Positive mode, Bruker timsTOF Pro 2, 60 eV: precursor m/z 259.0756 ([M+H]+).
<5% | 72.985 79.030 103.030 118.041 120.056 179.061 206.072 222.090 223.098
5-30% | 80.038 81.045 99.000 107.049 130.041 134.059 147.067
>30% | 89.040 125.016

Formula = C13H11ClN4
Groups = aniline nitrogen, benzene ring, pyridine, imidazole, aryl chloride
Smiles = Nc1ccc2[nH]c(Cc3cccc(Cl)c3)nc2n1
